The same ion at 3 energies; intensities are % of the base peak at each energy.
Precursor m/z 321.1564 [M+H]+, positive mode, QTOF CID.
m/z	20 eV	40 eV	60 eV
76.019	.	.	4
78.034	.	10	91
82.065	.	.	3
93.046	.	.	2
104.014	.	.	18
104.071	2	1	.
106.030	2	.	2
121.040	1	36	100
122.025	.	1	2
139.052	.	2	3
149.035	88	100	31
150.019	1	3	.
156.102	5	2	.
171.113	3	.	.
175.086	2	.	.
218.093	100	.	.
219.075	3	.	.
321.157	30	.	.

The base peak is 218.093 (C11H12N3O2+) when the collision energy is low and 121.040 (C6H5N2O+) when it is high.
Q: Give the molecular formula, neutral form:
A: C15H20N4O4
Q: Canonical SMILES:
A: O=C(N)c1ccc(C(=O)NC2CC(N(CC)CC(=O)O)C2)cn1
Q: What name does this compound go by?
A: 2-{[3-(6-carbamoylpyridine-3-amido)cyclobutyl](ethyl)amino}acetic acid
